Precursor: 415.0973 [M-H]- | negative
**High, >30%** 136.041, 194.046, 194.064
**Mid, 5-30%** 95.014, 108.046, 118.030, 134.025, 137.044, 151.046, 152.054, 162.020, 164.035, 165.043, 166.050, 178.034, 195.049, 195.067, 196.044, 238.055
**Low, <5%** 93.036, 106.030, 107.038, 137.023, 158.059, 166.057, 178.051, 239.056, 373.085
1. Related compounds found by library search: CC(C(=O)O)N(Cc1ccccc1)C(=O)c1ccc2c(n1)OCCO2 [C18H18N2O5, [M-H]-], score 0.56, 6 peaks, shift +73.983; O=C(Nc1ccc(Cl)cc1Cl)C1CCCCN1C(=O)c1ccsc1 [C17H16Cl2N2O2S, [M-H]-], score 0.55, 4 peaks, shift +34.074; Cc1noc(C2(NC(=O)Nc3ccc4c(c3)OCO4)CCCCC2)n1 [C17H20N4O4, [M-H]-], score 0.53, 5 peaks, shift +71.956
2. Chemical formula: C20H20N2O6S
3. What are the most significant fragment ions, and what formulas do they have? 194.064 C10H12NOS-, 194.046 C9H8NO4-, 136.041 C7H6NO2-
4. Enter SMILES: CC(=O)Nc1sc2c(c1C(=O)OCC(=O)Nc1ccc3c(c1)OCO3)CCCC2
5. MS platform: Bruker timsTOF Pro 2
6. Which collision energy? 40 eV
7. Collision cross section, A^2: 198.5
